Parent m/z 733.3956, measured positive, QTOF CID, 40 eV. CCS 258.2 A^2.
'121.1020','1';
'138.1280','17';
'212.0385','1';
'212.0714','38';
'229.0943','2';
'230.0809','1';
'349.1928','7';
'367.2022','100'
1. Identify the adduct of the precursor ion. [2M+H]+
2. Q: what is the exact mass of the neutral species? 366.1943
3. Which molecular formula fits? C22H26N2O3
4. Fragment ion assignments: 367.2022 C22H27N2O3+; 212.0714 C13H10NO2+; 138.1280 C9H16N+
5. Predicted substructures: amide; alcohol; benzene ring; pyridine; piperidine
6. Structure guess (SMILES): O=C(c1cccc(OCc2cccnc2)c1)N1CCC(O)C2CCCCC21
